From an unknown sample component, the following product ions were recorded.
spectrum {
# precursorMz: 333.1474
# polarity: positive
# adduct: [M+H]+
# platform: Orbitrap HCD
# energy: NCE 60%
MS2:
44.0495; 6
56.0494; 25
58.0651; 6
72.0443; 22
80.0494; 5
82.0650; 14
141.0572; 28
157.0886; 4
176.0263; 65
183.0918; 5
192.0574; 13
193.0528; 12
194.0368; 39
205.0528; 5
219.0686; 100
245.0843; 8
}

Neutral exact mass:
332.1404
What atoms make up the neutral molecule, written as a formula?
C17H21ClN4O
Substructures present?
amide; tertiary amine; benzene ring; pyridine; piperazine; aryl chloride
Structure, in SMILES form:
CNC(=O)CN1CCN(c2ccc3ccc(Cl)c(C)c3n2)CC1
